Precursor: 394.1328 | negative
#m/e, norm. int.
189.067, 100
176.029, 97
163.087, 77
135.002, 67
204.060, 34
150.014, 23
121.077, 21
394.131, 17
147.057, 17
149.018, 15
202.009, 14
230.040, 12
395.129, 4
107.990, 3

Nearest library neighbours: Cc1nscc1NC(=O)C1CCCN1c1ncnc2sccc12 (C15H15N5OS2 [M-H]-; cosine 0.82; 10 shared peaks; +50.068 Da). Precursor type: [M-H]-. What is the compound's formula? C20H21N5O2S. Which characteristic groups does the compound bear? amide, benzene ring, pyrrolidine, thiophene, pyrimidine. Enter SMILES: CC(=O)Nc1ccc(C)c(NC(=O)C2CCCN2c2ncnc3sccc23)c1. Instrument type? Bruker timsTOF Pro 2. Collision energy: 40 eV. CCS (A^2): 205.0.
